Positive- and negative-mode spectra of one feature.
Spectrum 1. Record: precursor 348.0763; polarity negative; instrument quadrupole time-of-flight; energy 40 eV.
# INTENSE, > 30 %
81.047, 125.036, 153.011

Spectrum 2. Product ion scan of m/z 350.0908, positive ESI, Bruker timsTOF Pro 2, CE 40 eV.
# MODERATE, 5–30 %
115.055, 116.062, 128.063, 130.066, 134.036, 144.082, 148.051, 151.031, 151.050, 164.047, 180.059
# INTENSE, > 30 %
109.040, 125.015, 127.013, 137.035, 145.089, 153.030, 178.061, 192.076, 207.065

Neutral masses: 349.0836 from 348.0763 as [M-H]-, 349.0835 from 350.0908 as [M+H]+.
1. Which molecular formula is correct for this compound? C16H16ClN3O4
2. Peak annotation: from the [M+H]+ precursor, 192.076 C9H10N3O2+, 178.061 C8H8N3O2+, 153.030 C6H5N2O3+, 125.015 C7H6Cl+, 109.040 C5H5N2O+
3. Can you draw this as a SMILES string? Cn1ncc(C(=O)O)c1C(=O)N1CCOC(c2ccc(Cl)cc2)C1
